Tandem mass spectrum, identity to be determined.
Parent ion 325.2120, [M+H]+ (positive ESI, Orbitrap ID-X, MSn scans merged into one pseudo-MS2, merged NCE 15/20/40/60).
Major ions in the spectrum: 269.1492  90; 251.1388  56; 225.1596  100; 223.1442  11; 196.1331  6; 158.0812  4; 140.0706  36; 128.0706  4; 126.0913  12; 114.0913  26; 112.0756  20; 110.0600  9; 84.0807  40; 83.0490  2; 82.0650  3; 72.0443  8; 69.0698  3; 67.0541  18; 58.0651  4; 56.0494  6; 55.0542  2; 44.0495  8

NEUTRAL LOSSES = C4H8 (butene) to 269.1492, C5H8O2 (a Boc group, as isobutene + CO2) to 225.1596
FORMULA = C17H28N2O4
SMILES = CC(C)(C)OC(=O)N1CCCC(C(=O)N2CC3COCC3C2)C1
